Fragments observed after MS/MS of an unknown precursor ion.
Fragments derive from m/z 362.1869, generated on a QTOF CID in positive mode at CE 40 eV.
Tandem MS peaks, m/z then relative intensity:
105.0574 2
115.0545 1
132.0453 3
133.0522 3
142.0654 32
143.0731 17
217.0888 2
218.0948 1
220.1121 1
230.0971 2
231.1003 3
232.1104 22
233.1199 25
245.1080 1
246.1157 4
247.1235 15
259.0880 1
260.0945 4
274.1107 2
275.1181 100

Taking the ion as [M+H]+, the neutral mass is 362.1869 - 1.0073 = 361.1796 Da.
58 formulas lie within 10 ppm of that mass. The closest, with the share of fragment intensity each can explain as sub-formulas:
C22H23N3O2 +1.7 ppm, 91%
C14H27N5O4S +3.5 ppm, 68%
C17H24ClN7 +4.0 ppm, 68%
C9H28ClN9O2S +5.8 ppm, 81%
C15H20FN9O +5.9 ppm, 91%
Rather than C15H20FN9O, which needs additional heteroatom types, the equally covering C22H23N3O2 is selected (+1.7 ppm, RDBE 13).
Fragment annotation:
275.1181 C18H15N2O+, loss of morpholine (C4H9NO)
260.0945 C17H12N2O+, loss of C5H12NO
247.1235 C17H15N2+, loss of C5H9NO2
246.1157 C17H14N2+, loss of C5H10NO2
232.1104 C17H14N+, loss of C5H10N2O2
143.0731 C10H9N+, loss of C12H15N2O2
142.0654 C10H8N+, loss of C12H16N2O2
These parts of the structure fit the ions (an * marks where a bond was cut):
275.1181 *C(=O)c1ccc(C)c(NCc2cnc3ccccc3c2)c1
260.0945 *C(=O)c1ccc(*)c(NCc2cnc3ccccc3c2)c1
247.1235 *c1ccc(C)c(NCc2cnc3ccccc3c2)c1
246.1157 *c1ccc(C)c(NCc2cnc3ccccc3c2)c1
Name: 2-methyl-5-(morpholine-4-carbonyl)-N-[(quinolin-3-yl)methyl]aniline; Formula: C22H23N3O2; SMILES: C(Nc1cc(C(=O)N2CCOCC2)ccc1C)c1cnc2ccccc2c1
